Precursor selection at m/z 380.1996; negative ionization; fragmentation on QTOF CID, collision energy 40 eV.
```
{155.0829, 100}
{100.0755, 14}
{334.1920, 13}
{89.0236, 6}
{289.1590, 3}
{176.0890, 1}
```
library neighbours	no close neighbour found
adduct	[M+HCOO]-
formula	C18H26FN3O2
fragments	334.1920 C18H25FN3O2-, 155.0829 C7H11N2O2-, 100.0755 C5H10NO-
smiles	CNC(=O)C(C)(C)CNC(=O)N1CCC(c2cccc(F)c2)CC1
name	3-{[4-(3-fluorophenyl)piperidine-1-carbonyl]amino}-N,2,2-trimethylpropanamide
